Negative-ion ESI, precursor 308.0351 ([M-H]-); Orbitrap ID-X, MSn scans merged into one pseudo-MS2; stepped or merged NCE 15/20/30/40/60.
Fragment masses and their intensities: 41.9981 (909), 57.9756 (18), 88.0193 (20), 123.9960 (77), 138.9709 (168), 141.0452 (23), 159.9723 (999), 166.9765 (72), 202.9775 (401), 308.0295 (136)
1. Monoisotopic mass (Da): 309.0436
2. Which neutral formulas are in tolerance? C15H10F3NOS (-3.7 ppm), C14H13Cl2N3O (-3.9 ppm), C17H8FNO4 (-4.4 ppm), C9H9F2N3O7 (+4.9 ppm); 41 CHNOPSFCl formulas within 5 ppm
3. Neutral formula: C14H13Cl2N3O
4. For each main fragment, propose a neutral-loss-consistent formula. 202.9775 C7H5Cl2N2O-, 159.9723 C6H4Cl2N-, 123.9960 C6H3ClN-, 41.9981 CNO-
5. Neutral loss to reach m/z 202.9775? C7H7N
6. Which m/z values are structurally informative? 41.9981 = cyanate
7. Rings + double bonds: 9
8. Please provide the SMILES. O=C(NCCc1ccncc1)Nc1ccc(Cl)c(Cl)c1
9. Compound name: N-(3,4-dichlorophenyl)-N'-[2-(4-pyridinyl)ethyl]urea
